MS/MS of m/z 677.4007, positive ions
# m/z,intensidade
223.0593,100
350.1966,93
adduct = [2M+Na]+
neutral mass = 327.2059
formula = C18H25N5O
groups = urea; pyridine; pyrazole
smiles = n1ccc(NC(=O)N2CCCC(CC)CC2)n1Cc1ccccn1
instrument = Bruker timsTOF Pro 2
collision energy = 60 eV
ccs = 257.8
